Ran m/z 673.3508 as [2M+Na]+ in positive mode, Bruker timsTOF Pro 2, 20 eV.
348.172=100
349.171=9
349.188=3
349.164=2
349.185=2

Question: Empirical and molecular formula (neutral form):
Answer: C16H24FN3O3
